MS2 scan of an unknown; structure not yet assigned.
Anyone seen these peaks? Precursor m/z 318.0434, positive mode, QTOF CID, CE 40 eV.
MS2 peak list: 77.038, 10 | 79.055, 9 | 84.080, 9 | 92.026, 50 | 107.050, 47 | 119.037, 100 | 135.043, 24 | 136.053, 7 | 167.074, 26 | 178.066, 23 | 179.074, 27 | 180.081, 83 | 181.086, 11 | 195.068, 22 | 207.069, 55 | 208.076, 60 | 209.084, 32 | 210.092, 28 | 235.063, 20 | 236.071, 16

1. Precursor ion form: [M+H-NH3]+
2. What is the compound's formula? C15H14N2O5S
3. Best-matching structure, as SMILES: Cc1ccc(C(=O)O)cc1S(=O)(=O)Nc1ccccc1C(N)=O
